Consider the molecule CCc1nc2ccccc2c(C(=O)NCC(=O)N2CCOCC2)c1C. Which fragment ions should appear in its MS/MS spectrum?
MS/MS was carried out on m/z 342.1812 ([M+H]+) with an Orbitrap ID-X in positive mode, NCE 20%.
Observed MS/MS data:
| mass/charge | Rel. Int. | label |
| ---: | ---: | ---: |
| 69.033 | 0.09 | C4H5O+ |
| 227.118 | 0.35 | C14H15N2O+ |
| 255.112 | 0.24 | C15H15N2O2+ |
| 342.181 | 1.00 | C19H24N3O3+ |
